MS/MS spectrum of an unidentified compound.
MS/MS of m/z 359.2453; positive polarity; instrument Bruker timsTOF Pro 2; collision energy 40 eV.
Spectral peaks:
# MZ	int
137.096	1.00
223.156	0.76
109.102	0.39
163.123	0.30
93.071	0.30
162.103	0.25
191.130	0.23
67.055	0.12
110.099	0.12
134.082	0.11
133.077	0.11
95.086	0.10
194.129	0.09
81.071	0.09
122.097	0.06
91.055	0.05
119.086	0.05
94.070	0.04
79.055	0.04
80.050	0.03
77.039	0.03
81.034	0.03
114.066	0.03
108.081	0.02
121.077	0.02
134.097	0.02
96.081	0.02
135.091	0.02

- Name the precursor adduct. [M+H]+
- Anyone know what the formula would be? C20H30N4O2
- Which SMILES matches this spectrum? COCc1n[nH]c(C2CN(C(=O)C=C3CCC(C)CC3)CC2C2CC2)n1
